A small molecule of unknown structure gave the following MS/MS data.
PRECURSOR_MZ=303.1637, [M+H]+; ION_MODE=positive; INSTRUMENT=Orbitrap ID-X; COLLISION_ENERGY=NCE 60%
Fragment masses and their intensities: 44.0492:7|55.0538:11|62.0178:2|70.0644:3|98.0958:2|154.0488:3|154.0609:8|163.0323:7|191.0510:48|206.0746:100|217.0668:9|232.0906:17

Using [M+H]+, the arithmetic 303.1637 - 1.0073 gives 302.1564 Da for M.
Candidates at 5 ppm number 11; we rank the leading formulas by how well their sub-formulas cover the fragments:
C16H22N4S -0.3 ppm, 91%
C15H24ClFN2O +1.0 ppm, 83%
C10H21F3N4O3 -0.5 ppm, 66%
C14H24FN2O2P +1.6 ppm, 30%
C11H25F2N2O3P -2.2 ppm, 16%
C16H22N4S was retained as the molecular formula: -0.3 ppm, RDBE 8, best fragment agreement.
Interpretation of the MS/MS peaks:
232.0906 C12H14N3S+, loss of C4H9N
217.0668 C11H11N3S+, loss of C5H12N
206.0746 C10H12N3S+, loss of C6H11N
191.0510 C9H9N3S+, loss of C7H14N
163.0323 C8H7N2S+, loss of C8H16N2
55.0538 C4H7+, loss of C12H16N4S
44.0492 C2H6N+, loss of C14H17N3S
Interpreted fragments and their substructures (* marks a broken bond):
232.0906 *CCN(CC*)c1ncnc2sc(CC)cc12
163.0323 *c1ncnc2sc(CC)cc12
55.0538 *C1CCC1
Compound: CCc1cc2c(N3CCN(C4CCC4)CC3)ncnc2s1; Formula: C16H22N4S
